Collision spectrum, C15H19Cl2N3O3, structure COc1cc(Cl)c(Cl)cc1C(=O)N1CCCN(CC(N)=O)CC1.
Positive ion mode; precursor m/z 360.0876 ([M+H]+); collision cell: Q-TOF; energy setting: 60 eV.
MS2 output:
| m/z | Abund |
| ----- | ----- |
| 202.9669 | 977 |
| 187.9436 | 353 |
| 172.9651 | 103 |
| 159.9486 | 1000 |
| 144.9614 | 329 |
| 131.9536 | 83 |
| 111.0002 | 153 |
